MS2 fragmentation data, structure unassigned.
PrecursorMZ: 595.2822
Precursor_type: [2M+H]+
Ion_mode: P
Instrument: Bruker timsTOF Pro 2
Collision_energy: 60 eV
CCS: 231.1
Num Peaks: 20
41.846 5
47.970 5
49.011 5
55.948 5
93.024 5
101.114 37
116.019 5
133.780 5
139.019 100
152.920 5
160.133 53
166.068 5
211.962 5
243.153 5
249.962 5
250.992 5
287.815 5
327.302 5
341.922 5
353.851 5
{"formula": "C15H20FNO4", "groups": "ester, amide, phenol, methoxy, benzene ring, aryl fluoride", "smiles": "COC(=O)C(CC(C)C)N(C)C(=O)c1ccc(O)c(F)c1"}
